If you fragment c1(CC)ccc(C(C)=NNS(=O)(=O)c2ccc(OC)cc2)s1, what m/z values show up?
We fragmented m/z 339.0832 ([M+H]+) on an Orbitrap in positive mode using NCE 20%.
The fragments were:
[126.0372,2]
[137.0418,4]
[139.0575,5]
[152.0527,6]
[155.0159,2]
[163.0865,2]
[167.0637,63]
[168.0715,100]
[171.0110,6]
[339.0827,72]
